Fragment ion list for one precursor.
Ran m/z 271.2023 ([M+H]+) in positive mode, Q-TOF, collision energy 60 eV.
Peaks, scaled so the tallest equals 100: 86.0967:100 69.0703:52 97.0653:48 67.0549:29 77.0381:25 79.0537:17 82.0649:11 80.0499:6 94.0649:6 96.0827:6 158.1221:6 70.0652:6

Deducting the [M+H]+ adduct from the precursor gives 271.2023 - 1.0073 = 270.1950 Da.
Candidates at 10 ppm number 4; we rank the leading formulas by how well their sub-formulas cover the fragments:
C14H26N2O3 +2.5 ppm, 88%
C12H23FN6 -6.7 ppm, 83%
C7H23FN8O2 +8.2 ppm, 32%
C14H26F4 -7.6 ppm, 0%
We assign C14H26N2O3, which fits the MS/MS peaks best (+2.5 ppm; RDBE = 3).
Fragment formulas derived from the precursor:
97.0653 C6H9O+, loss of C8H18N2O2
94.0649 C6H8N+, loss of C8H19NO3
86.0967 C5H12N+, loss of C9H15NO3; leucine/isoleucine immonium
82.0649 C5H8N+, loss of C9H19NO3
80.0499 C5H6N+, loss of C9H21NO3
79.0537 C6H7+, loss of C8H20N2O3
77.0381 C6H5+, loss of C8H22N2O3
69.0703 C5H9+, loss of C9H18N2O3
67.0549 C5H7+, loss of C9H20N2O3
Portions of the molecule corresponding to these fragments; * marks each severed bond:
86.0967 *C(N)C(C)CC
69.0703 *C(*)C(C)CC
67.0549 *C(*)C(C)CC
The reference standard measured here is 2-amino-1-{1,9-dioxa-4-azaspiro[5.5]undecan-4-yl}-3-methylpentan-1-one, C14H26N2O3, CCC(C)C(N)C(=O)N1CCOC2(CCOCC2)C1.
